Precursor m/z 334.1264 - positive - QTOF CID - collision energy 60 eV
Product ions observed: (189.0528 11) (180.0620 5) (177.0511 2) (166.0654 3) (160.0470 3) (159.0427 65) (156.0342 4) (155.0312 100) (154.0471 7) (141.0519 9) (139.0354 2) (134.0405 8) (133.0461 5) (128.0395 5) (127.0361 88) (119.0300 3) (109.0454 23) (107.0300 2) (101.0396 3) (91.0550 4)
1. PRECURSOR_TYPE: [M+H]+
2. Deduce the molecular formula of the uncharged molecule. C15H18F3NO4
3. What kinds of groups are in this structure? amide, alcohol, methoxy, benzene ring, trifluoromethyl
4. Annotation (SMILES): COC(C(=O)NC1COCCC1O)c1ccccc1C(F)(F)F
